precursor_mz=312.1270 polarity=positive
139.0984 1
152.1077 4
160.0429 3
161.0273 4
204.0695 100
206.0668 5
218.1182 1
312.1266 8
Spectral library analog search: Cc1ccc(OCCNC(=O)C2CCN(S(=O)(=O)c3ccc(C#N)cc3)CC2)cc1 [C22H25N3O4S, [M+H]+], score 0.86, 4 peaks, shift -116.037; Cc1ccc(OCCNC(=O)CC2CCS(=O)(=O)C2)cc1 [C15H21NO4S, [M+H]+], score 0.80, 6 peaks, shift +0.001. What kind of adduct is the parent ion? [M+H]+. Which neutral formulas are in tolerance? C15H21NO4S (+1.9 ppm), C16H22FNS2 (+6.3 ppm), C15H22ClN3S (-8.3 ppm); 35 CHNOPSFCl formulas within 10 ppm. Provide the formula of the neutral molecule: C15H21NO4S. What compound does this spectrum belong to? 2-(1,1-dioxo-1lambda6-thiolan-3-yl)-N-[2-(3-methylphenoxy)ethyl]acetamide. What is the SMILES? Cc1cccc(OCCNC(=O)CC2CCS(=O)(=O)C2)c1. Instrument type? Bruker timsTOF Pro 2. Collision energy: 20 eV. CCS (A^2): 175.1.
